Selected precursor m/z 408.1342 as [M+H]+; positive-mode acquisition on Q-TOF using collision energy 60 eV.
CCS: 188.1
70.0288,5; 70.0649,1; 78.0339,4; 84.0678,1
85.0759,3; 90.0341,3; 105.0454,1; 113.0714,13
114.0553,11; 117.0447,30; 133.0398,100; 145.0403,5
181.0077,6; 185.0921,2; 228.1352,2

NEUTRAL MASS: 407.1263
FORMULA: C17H21N5O5S
FRAGMENTS: 181.0077 C7H5N2O2S+; 133.0398 C7H5N2O+; 117.0447 C7H5N2+; 114.0553 C5H8NO2+; 113.0714 C5H9N2O+; 78.0339 C5H4N+; 70.0288 C3H4NO+
NAME: 1-(morpholin-4-yl)-2-(4-{1H-pyrrolo[2,3-b]pyridine-3-sulfonyl}piperazin-1-yl)ethane-1,2-dione
SMILES: O=C(C(=O)N1CCN(S(=O)(=O)c2c[nH]c3ncccc23)CC1)N1CCOCC1
